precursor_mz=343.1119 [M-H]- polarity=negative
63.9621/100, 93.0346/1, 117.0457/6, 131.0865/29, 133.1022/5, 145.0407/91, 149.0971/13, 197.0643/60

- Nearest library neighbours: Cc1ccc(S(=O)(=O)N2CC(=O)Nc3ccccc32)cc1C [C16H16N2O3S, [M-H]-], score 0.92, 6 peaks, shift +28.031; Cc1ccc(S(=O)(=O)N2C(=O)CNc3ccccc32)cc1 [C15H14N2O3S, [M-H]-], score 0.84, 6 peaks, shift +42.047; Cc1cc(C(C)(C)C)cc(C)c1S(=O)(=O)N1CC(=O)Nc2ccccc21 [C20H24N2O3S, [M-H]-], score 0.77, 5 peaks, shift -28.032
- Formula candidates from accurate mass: C18H20N2O3S (-0.8 ppm), C13H20F4N2O2S (+2.9 ppm), C12H26Cl2N4OS (-3.7 ppm); 40 CHNOPSFCl formulas within 5 ppm
- Top-ranked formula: C18H20N2O3S
- Major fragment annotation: 197.0643 C10H13O2S-; 145.0407 C8H5N2O-; 63.9621 O2S-
- Groups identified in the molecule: lactam; aniline nitrogen; sulfonamide; benzene ring
- Identify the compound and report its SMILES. CCC(C)c1ccc(S(=O)(=O)N2CC(=O)Nc3ccccc32)cc1
- Instrument: Orbitrap ID-X
- Energy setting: NCE 60
